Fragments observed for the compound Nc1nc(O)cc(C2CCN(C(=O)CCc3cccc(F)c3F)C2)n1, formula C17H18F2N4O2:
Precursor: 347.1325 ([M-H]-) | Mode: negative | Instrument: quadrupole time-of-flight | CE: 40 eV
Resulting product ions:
136.0883 = 19 = C7H10N3-
137.0716 = 19 = C7H9N2O-
179.0911 = 59
179.0967 = 100
